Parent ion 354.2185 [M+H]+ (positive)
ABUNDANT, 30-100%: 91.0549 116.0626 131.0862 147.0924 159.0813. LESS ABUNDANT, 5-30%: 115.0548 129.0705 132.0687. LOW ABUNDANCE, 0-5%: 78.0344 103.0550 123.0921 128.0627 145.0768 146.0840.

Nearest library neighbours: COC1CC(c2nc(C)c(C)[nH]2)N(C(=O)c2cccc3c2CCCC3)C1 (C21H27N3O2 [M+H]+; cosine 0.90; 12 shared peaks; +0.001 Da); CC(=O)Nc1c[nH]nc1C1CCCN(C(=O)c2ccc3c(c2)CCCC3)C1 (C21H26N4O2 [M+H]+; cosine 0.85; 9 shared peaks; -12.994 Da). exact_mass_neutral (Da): 353.2103. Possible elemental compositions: C21H27N3O2 (+2.5 ppm), C18H31ClF3N (+4.3 ppm), C16H25F2N7 (-7.7 ppm); 30 CHNOPSFCl formulas within 10 ppm. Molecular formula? C21H27N3O2. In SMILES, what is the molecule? COC1CC(c2nc(C)c(C)[nH]2)N(C(=O)c2ccc(C)c3c2CCC3)C1. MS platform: Bruker timsTOF Pro 2. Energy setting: 60 eV. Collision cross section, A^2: 190.9.
